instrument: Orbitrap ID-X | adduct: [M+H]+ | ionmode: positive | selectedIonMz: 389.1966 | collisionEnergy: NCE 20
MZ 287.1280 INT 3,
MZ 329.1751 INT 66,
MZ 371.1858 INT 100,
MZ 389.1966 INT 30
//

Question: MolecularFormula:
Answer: C22H28O6
Question: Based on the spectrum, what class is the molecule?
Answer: Benzopyrans / 1-benzopyrans
Question: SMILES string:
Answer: CCCC(CC(=O)O)c1c(O)c2c(c3c1OC(C)(C)C=C3)OC(C)C(C)C2=O
Question: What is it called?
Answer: Calolongic acid
Question: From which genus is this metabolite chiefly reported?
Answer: Calophyllum
